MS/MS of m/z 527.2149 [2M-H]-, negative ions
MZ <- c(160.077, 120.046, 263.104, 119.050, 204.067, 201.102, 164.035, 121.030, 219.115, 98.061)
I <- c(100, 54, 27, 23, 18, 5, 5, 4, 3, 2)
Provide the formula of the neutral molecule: C13H16N2O4. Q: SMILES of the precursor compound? c1cc(C(=O)NC(C)(C)CC(N)=O)ccc1C(=O)O. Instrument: Bruker timsTOF Pro 2. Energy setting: 60 eV. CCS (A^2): 219.5.
